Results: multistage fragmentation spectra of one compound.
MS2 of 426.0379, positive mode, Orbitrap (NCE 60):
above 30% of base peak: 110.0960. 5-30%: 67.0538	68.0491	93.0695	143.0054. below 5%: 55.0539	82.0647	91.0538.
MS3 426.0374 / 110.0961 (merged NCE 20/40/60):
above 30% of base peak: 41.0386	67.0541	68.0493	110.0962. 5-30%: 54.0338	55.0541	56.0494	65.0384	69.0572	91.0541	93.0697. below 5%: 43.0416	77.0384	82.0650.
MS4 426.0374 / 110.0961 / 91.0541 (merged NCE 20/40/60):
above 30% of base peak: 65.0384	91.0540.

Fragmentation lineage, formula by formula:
C18H19BrClFN3O+, minus C11H7BrClFN2O gives C7H12N+, minus H5N gives C7H7+
adduct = [M+H]+
formula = C18H18BrClFN3O
smiles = O=C(Cc1c(F)cccc1Cl)N1C2CCC1CC(n1cc(Br)cn1)C2
